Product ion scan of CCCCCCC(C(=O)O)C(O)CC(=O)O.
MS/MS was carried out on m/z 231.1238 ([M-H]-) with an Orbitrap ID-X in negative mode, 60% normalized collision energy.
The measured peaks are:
add_peak(43.0186, 1.00) [C2H3O-];
add_peak(41.0029, 0.49) [C2HO-];
add_peak(127.1125, 0.30) [C8H15O-];
add_peak(87.0084, 0.15) [C3H3O3-];
add_peak(59.0135, 0.10) [C2H3O2-];
add_peak(125.0968, 0.08) [C8H13O-];
add_peak(143.1075, 0.06) [C8H15O2-];
add_peak(55.0186, 0.03) [C3H3O-]
